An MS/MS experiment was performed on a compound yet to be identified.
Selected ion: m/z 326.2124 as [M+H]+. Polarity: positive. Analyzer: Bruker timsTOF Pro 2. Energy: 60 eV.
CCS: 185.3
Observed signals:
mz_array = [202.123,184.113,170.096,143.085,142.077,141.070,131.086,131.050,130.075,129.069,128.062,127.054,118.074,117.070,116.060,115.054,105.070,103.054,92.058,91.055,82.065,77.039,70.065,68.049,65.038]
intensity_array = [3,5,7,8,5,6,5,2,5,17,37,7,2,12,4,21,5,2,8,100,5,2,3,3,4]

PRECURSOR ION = C21H28NO2+
FORMULA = C21H27NO2
GROUPS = alcohol, tertiary amine, benzene ring, piperidine
SMILES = OCc1ccccc1C1CCN(CC(O)Cc2ccccc2)CC1
